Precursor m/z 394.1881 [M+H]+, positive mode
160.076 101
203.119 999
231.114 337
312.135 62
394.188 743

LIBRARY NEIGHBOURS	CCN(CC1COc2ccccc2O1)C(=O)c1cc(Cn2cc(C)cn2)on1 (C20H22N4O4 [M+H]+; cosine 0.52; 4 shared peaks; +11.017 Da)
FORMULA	C21H23N5O3
PRECURSOR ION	C21H24N5O3+
FRAGMENTS	231.114 C13H15N2O2+; 203.119 C12H15N2O+; 160.076 C10H10NO+
SMILES	CCN(C(=O)c1cc(Cn2cc(C)cn2)on1)C1CCN(c2ccccc2)C1=O
INSTRUMENT	Bruker timsTOF Pro 2
COLLISION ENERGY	20 eV
CCS	183.2
